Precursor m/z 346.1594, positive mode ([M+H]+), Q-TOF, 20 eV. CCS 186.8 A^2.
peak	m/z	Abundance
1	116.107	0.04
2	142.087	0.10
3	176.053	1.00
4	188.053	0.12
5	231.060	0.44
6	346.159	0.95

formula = C18H23N3O2S
name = 3-(hydroxymethyl)-N-[(4-methyl-2-phenyl-1,3-thiazol-5-yl)methyl]piperidine-1-carboxamide
smiles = Cc1nc(-c2ccccc2)sc1CNC(=O)N1CCCC(CO)C1
